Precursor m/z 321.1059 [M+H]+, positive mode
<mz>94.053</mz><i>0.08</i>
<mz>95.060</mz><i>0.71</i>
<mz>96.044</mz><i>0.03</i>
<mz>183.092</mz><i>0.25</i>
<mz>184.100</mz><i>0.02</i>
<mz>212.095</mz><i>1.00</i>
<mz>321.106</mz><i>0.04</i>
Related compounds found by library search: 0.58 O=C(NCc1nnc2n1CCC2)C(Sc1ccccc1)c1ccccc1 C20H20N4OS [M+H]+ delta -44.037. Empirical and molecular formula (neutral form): C19H16N2OS. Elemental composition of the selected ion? C19H17N2OS+. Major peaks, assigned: 212.095 C13H12N2O+; 183.092 C12H11N2+; 95.060 C5H7N2+. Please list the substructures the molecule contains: amide; thioether; benzene ring; pyridine. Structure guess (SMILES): O=C(Nc1ccncc1)C(Sc1ccccc1)c1ccccc1. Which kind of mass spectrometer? Orbitrap ID-X. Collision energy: 30% (normalized).
